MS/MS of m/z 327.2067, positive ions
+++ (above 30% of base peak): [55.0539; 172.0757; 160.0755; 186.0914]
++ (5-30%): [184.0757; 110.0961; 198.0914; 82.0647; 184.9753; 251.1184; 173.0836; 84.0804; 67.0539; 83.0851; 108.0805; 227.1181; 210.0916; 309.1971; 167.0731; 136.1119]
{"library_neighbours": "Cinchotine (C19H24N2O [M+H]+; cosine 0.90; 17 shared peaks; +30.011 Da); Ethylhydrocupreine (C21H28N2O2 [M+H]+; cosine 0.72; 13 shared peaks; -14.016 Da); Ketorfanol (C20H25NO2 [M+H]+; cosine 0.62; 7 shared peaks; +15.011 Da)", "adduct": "[M+H]+", "formula": "C20H26N2O2", "fragments": "172.0757 C11H10NO+; 160.0755 C10H10NO+; 55.0539 C4H7+", "class": "Alkaloids and derivatives / Cinchona alkaloids", "np_class": "Alkaloids > Tryptophan alkaloids", "smiles": "CCC1CN2CCC1CC2C(O)c1ccnc2ccc(OC)cc12", "name": "Hydroquinine", "main_family": "Rubiaceae", "instrument": "Orbitrap ID-X", "collision_energy": "NCE 60%"}
